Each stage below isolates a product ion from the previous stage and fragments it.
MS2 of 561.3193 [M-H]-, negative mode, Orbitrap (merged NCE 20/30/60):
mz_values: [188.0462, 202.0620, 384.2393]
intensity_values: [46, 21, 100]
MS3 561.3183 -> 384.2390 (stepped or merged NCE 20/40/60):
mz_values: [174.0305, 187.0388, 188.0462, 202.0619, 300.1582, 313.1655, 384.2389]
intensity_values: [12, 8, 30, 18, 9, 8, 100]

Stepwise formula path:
C31H41N6O4- -(C10H11NO2)-> C21H30N5O2-
- Assigned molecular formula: C31H42N6O4
- Assigned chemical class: Organoheterocyclic compounds > Diazinanes > Piperazines
- Inferred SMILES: COc1cc2c(N3CCN(C(=O)Nc4ccc(OC(C)C)cc4)CC3)ncnc2cc1OCCCN1CCCCC1
- What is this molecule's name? Tandutinib
